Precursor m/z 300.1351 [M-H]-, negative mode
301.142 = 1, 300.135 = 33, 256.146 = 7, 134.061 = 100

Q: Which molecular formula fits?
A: C16H19N3O3
Q: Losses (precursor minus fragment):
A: CO2 (carbon dioxide) to 256.146
Q: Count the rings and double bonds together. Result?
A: 9
Q: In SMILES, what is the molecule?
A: Cc1ccc(C(=O)NCc2c(C)nn(C)c2C)cc1C(=O)O
Q: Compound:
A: 2-methyl-5-{[(1,3,5-trimethyl-1H-pyrazol-4-yl)methyl]carbamoyl}benzoic acid
Q: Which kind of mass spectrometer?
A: Bruker timsTOF Pro 2
Q: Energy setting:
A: stepped 20/40/60 eV
Q: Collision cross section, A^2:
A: 196.7
